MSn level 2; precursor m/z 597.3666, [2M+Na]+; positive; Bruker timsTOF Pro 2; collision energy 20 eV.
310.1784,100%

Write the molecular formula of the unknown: C18H25NO2. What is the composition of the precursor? C36H50N2NaO4+. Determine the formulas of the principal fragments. 310.1784 C18H25NNaO2+. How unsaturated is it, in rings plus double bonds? 7.
